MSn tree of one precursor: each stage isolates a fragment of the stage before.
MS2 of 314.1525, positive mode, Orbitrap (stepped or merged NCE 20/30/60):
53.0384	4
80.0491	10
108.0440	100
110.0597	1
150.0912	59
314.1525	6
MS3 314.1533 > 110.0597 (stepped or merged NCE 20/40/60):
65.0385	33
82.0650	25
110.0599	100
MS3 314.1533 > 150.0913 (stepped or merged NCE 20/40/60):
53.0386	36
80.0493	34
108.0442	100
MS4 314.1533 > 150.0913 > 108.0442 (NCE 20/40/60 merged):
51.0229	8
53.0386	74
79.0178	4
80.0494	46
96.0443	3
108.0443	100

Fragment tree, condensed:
C14H24N3O3S+ -(C8H16N2O2S)-> C6H8NO+
C14H24N3O3S+ -(C5H12N2O2S)-> C9H12NO+ -(C3H6)-> C6H6NO+
Precursor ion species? [M+H]+
Identify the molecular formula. C14H23N3O3S
SMILES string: CCCOc1ccc(CN2CCC(NS(C)(=O)=O)C2)cn1
Which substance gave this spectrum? N-{1-[(6-PROPOXYPYRIDIN-3-YL)METHYL]PYRROLIDIN-3-YL}METHANESULFONAMIDE
